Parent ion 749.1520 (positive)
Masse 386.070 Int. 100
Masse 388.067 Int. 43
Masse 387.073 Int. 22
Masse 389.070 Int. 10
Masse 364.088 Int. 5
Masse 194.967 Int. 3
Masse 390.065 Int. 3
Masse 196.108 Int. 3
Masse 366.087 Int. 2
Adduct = [2M+Na]+
Neutral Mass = 363.0808
Formula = C17H18ClN3O2S
Smiles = c1cc(Cl)c2cc(C(=O)N3CCCC(N4CCNC4=O)C3)sc2c1
Instrument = Bruker timsTOF Pro 2
Collision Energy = 60 eV
Ccs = 257.3
